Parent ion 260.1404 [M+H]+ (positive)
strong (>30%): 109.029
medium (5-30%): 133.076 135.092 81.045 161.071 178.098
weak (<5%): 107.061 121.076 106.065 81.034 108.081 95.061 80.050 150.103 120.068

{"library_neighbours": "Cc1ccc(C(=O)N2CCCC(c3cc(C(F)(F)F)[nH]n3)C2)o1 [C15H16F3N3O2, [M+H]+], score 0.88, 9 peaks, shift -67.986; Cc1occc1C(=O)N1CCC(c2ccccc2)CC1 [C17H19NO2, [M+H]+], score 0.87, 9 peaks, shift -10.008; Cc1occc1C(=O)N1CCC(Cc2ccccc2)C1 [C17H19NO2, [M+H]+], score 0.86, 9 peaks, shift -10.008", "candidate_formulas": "C6H19ClFN7O (+2.9 ppm), C14H17N3O2 (+4.0 ppm), C8H19F2N3O4 (-4.8 ppm), C7H14FN9O (+10.0 ppm); 14 CHNOPSFCl formulas within 10 ppm", "formula": "C14H17N3O2", "smiles": "Cc1ccoc1C(=O)N1CCCC(c2ccn[nH]2)C1", "name": "1-(3-methylfuran-2-carbonyl)-3-(1H-pyrazol-5-yl)piperidine", "instrument": "Bruker timsTOF Pro 2", "collision_energy": "40 eV", "ccs": "155.7"}
